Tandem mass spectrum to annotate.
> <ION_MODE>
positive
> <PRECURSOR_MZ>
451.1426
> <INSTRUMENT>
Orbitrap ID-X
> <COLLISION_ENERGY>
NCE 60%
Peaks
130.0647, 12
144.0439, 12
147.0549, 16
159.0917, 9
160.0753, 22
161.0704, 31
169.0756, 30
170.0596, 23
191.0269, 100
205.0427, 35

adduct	[M+H]+
formula	C23H22N4O4S
smiles	COC(=O)C(Cc1c[nH]c2ccccc12)NC(=O)CSCc1nc(=O)c2ccccc2[nH]1
